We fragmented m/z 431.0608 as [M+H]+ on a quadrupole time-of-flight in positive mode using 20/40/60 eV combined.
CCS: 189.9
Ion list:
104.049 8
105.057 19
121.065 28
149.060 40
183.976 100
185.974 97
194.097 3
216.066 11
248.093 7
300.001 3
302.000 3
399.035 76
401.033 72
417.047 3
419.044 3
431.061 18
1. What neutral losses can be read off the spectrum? CH4O (methanol) to 399.035
2. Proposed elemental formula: C20H19BrN2O4
3. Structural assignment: C(=O)(OC)c1ccc(CNC(=O)C2CC(=O)N(c3ccc(Br)cc3)C2)cc1
